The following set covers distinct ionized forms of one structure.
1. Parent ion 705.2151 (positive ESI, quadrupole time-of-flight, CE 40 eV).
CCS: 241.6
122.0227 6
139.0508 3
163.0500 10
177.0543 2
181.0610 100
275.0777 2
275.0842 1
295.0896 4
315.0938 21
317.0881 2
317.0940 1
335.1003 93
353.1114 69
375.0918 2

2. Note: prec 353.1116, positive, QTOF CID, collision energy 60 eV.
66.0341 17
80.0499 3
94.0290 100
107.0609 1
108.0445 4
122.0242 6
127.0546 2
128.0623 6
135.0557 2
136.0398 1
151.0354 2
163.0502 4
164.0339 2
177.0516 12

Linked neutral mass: 352.1039 from 705.2151 as [2M+H]+, 352.1043 from 353.1116 as [M+H]+
Formula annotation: C17H15F3N2O3
Main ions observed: from the [M+H]+ precursor, 163.0502 C8H7N2O2+; 128.0623 C10H8+; 122.0242 C6H4NO2+; 94.0290 C5H4NO+; 66.0341 C4H4N+
Give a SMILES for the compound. FC(F)(F)c1cccc(C2CC(O)CN2C(=O)c2cccc(=O)[nH]2)c1
